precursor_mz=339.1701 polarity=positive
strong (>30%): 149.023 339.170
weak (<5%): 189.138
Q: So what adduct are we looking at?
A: [M+H]+
Q: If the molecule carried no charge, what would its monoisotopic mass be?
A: 338.1630
Q: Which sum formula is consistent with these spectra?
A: C20H22N2O3
Q: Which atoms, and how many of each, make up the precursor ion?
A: C20H23N2O3+
Q: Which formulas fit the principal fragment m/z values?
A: 149.023 C8H5O3+
Q: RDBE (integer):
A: 11
Q: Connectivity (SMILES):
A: Cc1cccc(C)c1N1CCN(C(=O)c2ccc3c(c2)OCO3)CC1
Q: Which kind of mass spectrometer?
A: Orbitrap ID-X
Q: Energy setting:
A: NCE 20
